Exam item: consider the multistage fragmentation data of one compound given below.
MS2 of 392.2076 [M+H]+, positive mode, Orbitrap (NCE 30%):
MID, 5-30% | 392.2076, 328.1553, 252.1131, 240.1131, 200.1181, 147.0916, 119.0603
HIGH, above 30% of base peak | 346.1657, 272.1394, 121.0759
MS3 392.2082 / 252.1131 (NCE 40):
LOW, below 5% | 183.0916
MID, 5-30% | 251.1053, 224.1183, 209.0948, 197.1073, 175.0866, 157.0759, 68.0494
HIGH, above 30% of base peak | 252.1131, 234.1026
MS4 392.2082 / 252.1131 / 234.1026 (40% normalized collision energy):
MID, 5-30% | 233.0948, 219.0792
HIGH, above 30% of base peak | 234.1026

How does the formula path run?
C22H26N5O2+, minus C7H12N2O gives C15H14N3O+, minus H2O gives C15H12N3+
1. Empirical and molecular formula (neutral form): C22H25N5O2
2. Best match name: ETHYL 6,7-DIMETHYL-3-[4-(PYRIDIN-2-YL)PIPERAZIN-1-YL]QUINOXALINE-2-CARBOXYLATE
3. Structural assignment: CCOC(=O)c1nc2cc(C)c(C)cc2nc1N1CCN(c2ccccn2)CC1
